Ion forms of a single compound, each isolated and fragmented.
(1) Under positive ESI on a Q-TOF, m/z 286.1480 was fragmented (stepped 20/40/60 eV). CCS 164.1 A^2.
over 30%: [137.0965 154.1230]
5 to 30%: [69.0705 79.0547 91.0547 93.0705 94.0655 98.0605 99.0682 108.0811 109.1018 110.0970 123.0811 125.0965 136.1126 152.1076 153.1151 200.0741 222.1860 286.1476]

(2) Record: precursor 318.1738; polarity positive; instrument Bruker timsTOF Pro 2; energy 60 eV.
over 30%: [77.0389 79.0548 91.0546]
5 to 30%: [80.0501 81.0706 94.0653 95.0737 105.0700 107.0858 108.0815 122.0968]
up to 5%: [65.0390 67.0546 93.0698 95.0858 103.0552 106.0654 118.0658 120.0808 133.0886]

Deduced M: 317.1669 from 286.1480 as [M+H-CH3OH]+; 317.1665 from 318.1738 as [M+H]+.
FORMULA: C15H27NO4S
FRAGMENTS: from the [M+H-CH3OH]+ precursor, 154.1230 C9H16NO+, 153.1151 C9H15NO+, 137.0965 C9H13O+, 110.0970 C7H12N+, 94.0655 C6H8N+
SMILES: CCOC1CC(NS(=O)(=O)C2(COC)CC2)C12CCCC2
